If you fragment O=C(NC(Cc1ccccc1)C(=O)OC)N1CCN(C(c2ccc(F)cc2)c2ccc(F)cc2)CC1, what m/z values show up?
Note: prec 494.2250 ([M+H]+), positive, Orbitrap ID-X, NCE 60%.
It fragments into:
strong (>30%): 183.0606 [C13H8F+] 203.0668 [C13H9F2+]
medium (5-30%): 201.0512 [C13H7F2+]
